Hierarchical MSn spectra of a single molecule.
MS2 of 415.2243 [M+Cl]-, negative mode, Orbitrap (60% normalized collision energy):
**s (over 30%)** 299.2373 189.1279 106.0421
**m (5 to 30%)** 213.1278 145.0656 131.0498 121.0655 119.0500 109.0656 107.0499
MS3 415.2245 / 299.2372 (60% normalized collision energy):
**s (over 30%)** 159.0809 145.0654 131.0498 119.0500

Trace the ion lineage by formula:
C22H36ClO5-, minus CH5ClO4 gives C21H31O-
{"formula": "C22H36O5", "class": "Fatty Acyls / Fatty acids and conjugates", "smiles": "CCCCC(C)CC(O)C=CC1C(O)CC(=O)C1CCCCC=CC(=O)O", "name": "Limaprost"}
